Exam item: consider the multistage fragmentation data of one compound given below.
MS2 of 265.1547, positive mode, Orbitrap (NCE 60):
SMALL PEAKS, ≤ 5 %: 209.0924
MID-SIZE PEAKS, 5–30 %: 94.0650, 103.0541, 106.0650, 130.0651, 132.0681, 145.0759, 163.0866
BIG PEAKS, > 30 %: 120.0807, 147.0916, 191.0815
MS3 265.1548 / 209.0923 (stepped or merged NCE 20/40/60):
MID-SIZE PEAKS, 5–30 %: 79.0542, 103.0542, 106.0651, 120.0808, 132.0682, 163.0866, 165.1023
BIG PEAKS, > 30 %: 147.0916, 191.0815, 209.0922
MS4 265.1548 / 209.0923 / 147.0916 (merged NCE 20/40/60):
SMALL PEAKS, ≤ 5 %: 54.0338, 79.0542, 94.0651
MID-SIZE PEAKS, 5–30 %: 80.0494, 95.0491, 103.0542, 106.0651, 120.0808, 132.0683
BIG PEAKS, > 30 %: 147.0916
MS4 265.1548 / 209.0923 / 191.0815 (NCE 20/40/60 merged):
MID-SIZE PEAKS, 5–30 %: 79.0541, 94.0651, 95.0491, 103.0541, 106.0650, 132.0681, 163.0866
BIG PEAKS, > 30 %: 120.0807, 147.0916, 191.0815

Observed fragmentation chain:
C14H21N2O3+, minus C4H8 gives C10H13N2O3+, minus CH2O3 gives C9H11N2+
C14H21N2O3+, minus C4H8 gives C10H13N2O3+, minus H2O gives C10H11N2O2+
Adduct	[M+H]+
Formula	C14H20N2O3
Smiles	CC(C)(C)OC(=O)N1CCc2nc(CO)ccc2C1
